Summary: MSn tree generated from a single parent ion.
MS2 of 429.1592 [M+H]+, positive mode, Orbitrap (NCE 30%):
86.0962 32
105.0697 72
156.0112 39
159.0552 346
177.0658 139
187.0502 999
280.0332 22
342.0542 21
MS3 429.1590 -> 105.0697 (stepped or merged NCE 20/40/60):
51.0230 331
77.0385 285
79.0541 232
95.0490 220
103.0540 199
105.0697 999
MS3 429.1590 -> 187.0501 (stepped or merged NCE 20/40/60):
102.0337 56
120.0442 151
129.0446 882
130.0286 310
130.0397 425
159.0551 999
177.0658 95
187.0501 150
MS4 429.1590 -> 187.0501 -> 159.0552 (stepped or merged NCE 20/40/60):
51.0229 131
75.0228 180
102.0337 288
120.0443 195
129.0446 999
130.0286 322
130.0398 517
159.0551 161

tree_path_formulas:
C21H25N4O4S+ -(C11H18N2O2S)-> C10H7N2O2+ -(CO)-> C9H7N2O+
Based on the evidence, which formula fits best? C21H24N4O4S. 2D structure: CCCCN(C)S(=O)(=O)c1ccc(NC(=O)Cn2cnc3ccccc3c2=O)cc1.
